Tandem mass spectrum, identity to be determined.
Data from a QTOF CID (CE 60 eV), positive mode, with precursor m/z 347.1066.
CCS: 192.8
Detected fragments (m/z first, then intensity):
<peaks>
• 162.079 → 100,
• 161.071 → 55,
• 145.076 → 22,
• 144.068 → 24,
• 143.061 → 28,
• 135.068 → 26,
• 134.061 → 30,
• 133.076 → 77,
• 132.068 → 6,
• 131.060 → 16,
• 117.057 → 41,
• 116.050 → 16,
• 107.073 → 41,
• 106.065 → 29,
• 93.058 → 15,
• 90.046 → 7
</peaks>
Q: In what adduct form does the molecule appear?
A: [M+H]+
Q: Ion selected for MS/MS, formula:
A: C17H19N2O4S+
Q: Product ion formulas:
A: 162.079 C9H10N2O+; 161.071 C9H9N2O+; 133.076 C8H9N2+
Q: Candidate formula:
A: C17H18N2O4S
Q: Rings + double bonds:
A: 10
Q: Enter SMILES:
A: CCOc1ccc(S(=O)(=O)Nc2ccc3c(c2)CCC(=O)N3)cc1
Q: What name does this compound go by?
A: 4-ethoxy-N-(2-oxo-1,2,3,4-tetrahydroquinolin-6-yl)benzene-1-sulfonamide
